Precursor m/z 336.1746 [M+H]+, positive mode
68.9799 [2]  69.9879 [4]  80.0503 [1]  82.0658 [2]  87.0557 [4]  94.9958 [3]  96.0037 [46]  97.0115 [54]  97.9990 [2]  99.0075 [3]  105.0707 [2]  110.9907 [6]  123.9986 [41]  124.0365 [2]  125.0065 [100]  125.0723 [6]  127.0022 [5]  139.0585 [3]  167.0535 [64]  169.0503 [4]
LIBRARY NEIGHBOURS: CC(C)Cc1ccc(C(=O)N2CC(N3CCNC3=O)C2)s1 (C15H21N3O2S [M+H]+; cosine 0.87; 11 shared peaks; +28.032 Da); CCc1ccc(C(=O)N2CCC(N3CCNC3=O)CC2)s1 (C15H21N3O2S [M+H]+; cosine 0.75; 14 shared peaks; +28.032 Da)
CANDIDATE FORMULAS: C17H25N3O2S (+1.7 ppm), C12H20F3N7O (-2.4 ppm), C15H27FNO4P (+3.4 ppm); 36 CHNOPSFCl formulas within 10 ppm
FORMULA: C17H25N3O2S
FRAGMENTS: 167.0535 C9H11OS+; 125.0065 C6H5OS+; 97.0115 C5H5S+
RDBE: 7
SMILES: CC(C)Cc1ccc(C(=O)N2CCC(N3CCNC3=O)CC2)s1
INSTRUMENT: Bruker timsTOF Pro 2
COLLISION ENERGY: 60 eV
CCS: 181.0
